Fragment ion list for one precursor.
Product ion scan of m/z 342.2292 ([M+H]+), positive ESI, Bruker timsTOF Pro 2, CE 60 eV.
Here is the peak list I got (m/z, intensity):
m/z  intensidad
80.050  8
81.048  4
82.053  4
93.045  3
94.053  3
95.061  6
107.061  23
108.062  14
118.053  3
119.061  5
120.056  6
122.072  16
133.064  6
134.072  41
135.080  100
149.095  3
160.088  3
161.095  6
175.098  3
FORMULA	C19H27N5O
SMILES	C(Nc1cccc(C(C)OC)c1)c1cnc(N2CCN(C)CC2)nc1
